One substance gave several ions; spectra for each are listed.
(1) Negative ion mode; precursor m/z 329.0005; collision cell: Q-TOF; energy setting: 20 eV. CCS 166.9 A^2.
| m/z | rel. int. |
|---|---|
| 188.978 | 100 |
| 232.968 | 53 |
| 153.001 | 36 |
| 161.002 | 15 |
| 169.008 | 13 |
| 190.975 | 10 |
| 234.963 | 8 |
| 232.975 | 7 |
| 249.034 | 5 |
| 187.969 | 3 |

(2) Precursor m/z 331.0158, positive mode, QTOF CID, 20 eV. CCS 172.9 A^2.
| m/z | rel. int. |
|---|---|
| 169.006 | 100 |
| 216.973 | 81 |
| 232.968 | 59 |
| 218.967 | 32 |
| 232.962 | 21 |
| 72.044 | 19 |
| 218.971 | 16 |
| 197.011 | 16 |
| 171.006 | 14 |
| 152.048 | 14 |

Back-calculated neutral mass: 330.0078 from 329.0005 as [M-H]-; 330.0085 from 331.0158 as [M+H]+.
1. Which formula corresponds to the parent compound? C12H11ClN2O5S
2. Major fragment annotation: from the [M+H]+ precursor, 232.968 C8H6ClO4S+, 216.973 C8H6ClO3S+
3. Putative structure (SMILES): Cc1oncc1NS(=O)(=O)c1cc(Cl)c(C)c(C(=O)O)c1
4. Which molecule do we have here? 3-chloro-2-methyl-5-[(5-methyl-1,2-oxazol-4-yl)sulfamoyl]benzoic acid
